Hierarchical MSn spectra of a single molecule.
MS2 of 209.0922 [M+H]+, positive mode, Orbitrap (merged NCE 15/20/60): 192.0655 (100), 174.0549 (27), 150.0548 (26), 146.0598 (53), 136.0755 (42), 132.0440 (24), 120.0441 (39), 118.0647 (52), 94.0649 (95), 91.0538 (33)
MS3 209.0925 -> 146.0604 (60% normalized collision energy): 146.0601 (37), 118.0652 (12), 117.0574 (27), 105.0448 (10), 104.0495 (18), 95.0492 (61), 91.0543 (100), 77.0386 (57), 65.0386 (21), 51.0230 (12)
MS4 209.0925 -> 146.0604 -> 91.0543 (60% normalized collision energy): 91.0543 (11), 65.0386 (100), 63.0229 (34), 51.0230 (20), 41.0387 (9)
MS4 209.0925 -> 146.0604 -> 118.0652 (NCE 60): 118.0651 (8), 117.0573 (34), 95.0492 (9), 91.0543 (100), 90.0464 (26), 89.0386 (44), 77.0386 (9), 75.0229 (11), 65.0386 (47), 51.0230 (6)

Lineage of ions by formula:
C10H13N2O3+ -(CH5NO2)-> C9H8NO+ -(C2HNO)-> C7H7+
C10H13N2O3+ -(CH5NO2)-> C9H8NO+ -(CO)-> C8H8N+
1. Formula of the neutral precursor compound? C10H12N2O3
2. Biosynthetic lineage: Amino acids and Peptides / Small peptides
3. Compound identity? kynurenine
4. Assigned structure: Nc1ccccc1C(=O)CC(N)C(=O)O
